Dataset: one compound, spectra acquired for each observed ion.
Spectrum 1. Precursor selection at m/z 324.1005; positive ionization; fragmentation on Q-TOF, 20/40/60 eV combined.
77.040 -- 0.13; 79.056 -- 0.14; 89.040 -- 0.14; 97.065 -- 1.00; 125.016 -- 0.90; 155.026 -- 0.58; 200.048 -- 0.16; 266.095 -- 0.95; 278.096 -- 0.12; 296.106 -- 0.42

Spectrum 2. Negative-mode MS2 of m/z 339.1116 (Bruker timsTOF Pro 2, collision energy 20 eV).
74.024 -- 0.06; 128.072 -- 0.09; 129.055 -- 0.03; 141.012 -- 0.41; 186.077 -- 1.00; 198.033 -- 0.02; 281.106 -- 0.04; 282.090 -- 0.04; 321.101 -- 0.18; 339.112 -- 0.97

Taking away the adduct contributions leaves 340.1198 from 324.1005 as [M+H-NH3]+; 340.1189 from 339.1116 as [M-H]-.
What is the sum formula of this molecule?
C16H21ClN2O4
Fragment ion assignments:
from the [M-H]- precursor, 321.101 C16H18ClN2O3-; 186.077 C8H12NO4-; 141.012 C7H6ClO-; 128.072 C6H10NO2-; 74.024 C2H4NO2-
Structure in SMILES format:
Cc1cc(Cl)ccc1OCC(=O)NCC1(C(N)=O)CCOCC1
